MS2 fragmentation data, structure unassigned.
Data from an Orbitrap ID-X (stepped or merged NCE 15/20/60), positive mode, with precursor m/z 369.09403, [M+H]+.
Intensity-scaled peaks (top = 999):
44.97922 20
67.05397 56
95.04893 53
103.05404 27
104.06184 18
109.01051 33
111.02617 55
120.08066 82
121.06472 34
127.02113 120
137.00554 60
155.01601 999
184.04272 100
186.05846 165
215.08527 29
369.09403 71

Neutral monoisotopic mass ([M+H]+): 369.09403 - 1.0073 = 368.0868 Da
Neutral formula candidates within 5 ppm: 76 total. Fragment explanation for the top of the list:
C14H14F2N6O2S +0.1 ppm, 100%
C16H20N2O4S2 +0.8 ppm, 100%
C15H18FN4O2PS -1.2 ppm, 100%
C16H18ClFN4OS -1.7 ppm, 100%
C13H21FN2O5S2 -2.3 ppm, 100%
Candidate C16H20N2O4S2 preferred (+0.8 ppm, RDBE 8); candidates such as C14H14F2N6O2S achieve the same coverage only with more heteroatom kinds.
Which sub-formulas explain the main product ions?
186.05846 C8H12NO2S+, loss of C8H9NO2S
184.04272 C8H10NO2S+, loss of C8H11NO2S
155.01601 C7H7O2S+, loss of C9H14N2O2S
137.00554 C7H5OS+, loss of C9H16N2O3S
127.02113 C6H7OS+, loss of C10H14N2O3S
111.02617 C6H7S+, loss of C10H14N2O4S
109.01051 C6H5S+, loss of C10H16N2O4S
Suggested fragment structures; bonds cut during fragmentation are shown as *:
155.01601 *Cc1cc(C(=O)O)sc1C
137.00554 *Cc1cc(C(*)=O)sc1C
127.02113 *C(=O)c1cc(*)c(C)s1
111.02617 *Cc1cc(*)sc1C
Solution: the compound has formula C16H20N2O4S2 and SMILES Cc1sc(C(=O)O)cc1CN(C)C(C)c1ccc(S(N)(=O)=O)cc1.
